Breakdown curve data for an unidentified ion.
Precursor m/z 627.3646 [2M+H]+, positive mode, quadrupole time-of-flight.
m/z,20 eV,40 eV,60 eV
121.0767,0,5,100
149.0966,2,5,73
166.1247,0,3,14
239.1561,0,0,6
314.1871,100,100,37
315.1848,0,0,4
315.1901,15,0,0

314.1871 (C18H24N3O2+) rules the low-energy spectrum, and 121.0767 (C7H9N2+) rules the high-energy one.
Fragments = 314.1871 C18H24N3O2+, 149.0966 C10H13O+, 121.0767 C7H9N2+
Formula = C18H23N3O2
Smiles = c1n[nH]c2c1C(C(=O)NCCc1cc(C)c(O)c(C)c1)CCC2
Name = N-[2-(4-hydroxy-3,5-dimethylphenyl)ethyl]-4,5,6,7-tetrahydro-1H-indazole-4-carboxamide
